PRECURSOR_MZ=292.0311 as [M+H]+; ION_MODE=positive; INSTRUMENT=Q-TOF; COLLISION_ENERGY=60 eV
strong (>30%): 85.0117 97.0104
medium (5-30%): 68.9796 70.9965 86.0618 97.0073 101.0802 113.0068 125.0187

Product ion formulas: 97.0104 C5H5S+; 86.0618 C4H8NO+; 85.0117 C4H5S+. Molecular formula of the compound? C10H13NO5S2. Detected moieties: carboxylic acid; sulfonamide; morpholine; thiophene. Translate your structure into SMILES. Cc1csc(S(=O)(=O)N2CCOC(C(=O)O)C2)c1.
